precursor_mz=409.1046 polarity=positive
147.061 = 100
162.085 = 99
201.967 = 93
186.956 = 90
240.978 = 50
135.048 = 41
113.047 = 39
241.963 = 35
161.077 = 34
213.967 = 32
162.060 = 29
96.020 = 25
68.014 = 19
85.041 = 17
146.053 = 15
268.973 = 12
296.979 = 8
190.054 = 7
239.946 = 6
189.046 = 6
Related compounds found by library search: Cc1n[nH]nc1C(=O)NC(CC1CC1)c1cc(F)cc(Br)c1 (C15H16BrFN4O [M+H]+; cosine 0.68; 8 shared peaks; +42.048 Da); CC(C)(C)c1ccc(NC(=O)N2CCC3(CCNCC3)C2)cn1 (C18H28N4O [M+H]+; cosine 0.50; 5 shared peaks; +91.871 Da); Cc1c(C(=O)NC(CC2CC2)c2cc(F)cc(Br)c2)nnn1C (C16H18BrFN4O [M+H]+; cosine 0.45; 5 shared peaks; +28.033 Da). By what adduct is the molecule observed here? [M+H]+. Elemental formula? C18H22BrFN4O. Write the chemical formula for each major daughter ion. 241.963 C9H6BrFNO+, 213.967 C8H6BrFN+, 201.967 C7H6BrFN+, 186.956 C7H5BrF+, 162.085 C11H11F+, 161.077 C11H10F+, 113.047 C3H5N4O+, 96.020 C3H2N3O+. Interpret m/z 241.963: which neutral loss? C9H17N3. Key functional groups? amide, benzene ring, aryl fluoride, aryl bromide. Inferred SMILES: CC(C)(C)n1cc(C(=O)NC(CC2CC2)c2cc(F)cc(Br)c2)nn1. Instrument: Bruker timsTOF Pro 2. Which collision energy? 40 eV. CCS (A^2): 196.5.
